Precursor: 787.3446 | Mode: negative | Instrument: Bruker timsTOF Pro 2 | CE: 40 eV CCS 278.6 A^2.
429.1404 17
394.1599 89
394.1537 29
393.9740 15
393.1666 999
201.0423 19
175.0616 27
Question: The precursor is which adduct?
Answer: [2M-H]-
Question: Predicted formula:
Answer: C20H22N6O3
Question: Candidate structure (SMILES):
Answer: Cc1c(C(=O)Nc2cccc(C(=O)NC(C)(C)C)c2)cnn1-c1ccc(=O)[nH]n1
